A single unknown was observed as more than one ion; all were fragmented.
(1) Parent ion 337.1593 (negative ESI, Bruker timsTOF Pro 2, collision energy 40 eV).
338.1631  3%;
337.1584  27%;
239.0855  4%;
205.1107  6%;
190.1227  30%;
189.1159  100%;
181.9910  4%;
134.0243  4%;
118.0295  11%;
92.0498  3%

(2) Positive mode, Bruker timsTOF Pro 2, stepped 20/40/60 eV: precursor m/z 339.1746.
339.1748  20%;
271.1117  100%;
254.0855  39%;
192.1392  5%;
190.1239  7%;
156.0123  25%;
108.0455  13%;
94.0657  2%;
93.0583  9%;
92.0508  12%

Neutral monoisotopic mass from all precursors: 338.1666 from 337.1593 as [M-H]-; 338.1673 from 339.1746 as [M+H]+.
Give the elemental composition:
C17H26N2O3S
Assigned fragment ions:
from the [M+H]+ precursor, 271.1117 C12H19N2O3S+; 254.0855 C12H16NO3S+; 156.0123 C6H6NO2S+; 93.0583 C6H7N+; 92.0508 C6H6N+
Can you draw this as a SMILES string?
O=S(=O)(NC1CCCC1)c1ccc(NC(=O)C(CC)CC)cc1
